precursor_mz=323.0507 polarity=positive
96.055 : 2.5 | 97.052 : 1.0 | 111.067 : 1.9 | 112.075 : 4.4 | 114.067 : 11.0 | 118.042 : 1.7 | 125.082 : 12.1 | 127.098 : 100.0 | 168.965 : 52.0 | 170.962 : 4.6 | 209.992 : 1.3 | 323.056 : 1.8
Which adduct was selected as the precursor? [M+H]+
Write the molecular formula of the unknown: C13H15BrN4O
Assign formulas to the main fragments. 168.965 C7H6Br+, 127.098 C5H11N4+, 125.082 C5H9N4+
Structure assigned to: 2-(4-bromophenyl)-N-(4,5-dimethyl-4H-1,2,4-triazol-3-yl)-N-methylacetamide
Structure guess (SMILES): Cc1nnc(N(C)C(=O)Cc2ccc(Br)cc2)n1C
Instrument: Bruker timsTOF Pro 2
Energy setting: 40 eV
CCS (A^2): 169.5
